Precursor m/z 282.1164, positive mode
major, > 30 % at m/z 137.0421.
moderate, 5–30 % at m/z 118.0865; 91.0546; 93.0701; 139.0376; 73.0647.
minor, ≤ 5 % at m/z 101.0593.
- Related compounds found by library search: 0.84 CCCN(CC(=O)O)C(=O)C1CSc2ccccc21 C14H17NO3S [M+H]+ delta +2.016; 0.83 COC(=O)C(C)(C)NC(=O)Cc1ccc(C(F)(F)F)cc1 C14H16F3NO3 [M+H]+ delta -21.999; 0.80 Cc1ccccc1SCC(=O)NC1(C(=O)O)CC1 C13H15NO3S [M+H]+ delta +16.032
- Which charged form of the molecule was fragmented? [M+H]+
- Which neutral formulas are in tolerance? C14H17ClFN3 (-1.4 ppm), C14H19NO3S (+2.0 ppm), C11H20FNO4S (-2.1 ppm); 19 CHNOPSFCl formulas within 10 ppm
- What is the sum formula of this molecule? C14H19NO3S
- Parent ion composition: C14H20NO3S+
- Major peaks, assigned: 139.0376 C7H7O3+; 137.0421 C8H9S+; 118.0865 C5H12NO2+; 101.0593 C5H9O2+; 93.0701 C7H9+; 91.0546 C7H7+; 73.0647 C4H9O+
- Please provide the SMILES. COC(=O)C(C)(C)NC(=O)CSc1ccc(C)cc1
- Instrument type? Bruker timsTOF Pro 2
- Collision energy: 40 eV
- CCS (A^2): 162.0
